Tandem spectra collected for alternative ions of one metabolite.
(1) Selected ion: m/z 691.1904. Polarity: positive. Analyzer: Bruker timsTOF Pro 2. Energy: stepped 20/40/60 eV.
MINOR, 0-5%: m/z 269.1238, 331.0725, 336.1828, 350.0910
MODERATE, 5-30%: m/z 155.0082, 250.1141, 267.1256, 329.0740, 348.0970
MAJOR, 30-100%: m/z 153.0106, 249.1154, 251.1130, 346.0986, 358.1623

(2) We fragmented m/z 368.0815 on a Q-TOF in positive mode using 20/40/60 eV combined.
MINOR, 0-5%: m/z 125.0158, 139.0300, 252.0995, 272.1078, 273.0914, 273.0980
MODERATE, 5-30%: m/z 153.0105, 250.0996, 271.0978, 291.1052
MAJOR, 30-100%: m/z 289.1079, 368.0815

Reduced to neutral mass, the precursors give 345.0916 from 691.1904 as [2M+H]+, 345.0923 from 368.0815 as [M+Na]+.
FORMULA: C14H20ClN3O3S
FRAGMENTS: from the [2M+H]+ precursor, 346.0986 C14H21ClN3O3S+, 267.1256 C14H20ClN2O+, 249.1154 C14H18ClN2+, 153.0106 C8H6ClO+
SMILES: Cc1ccc(C(=O)N2CCCCC2CNS(N)(=O)=O)c(Cl)c1
NAME: N-{[1-(2-chloro-4-methylbenzoyl)piperidin-2-yl]methyl}aminosulfonamide
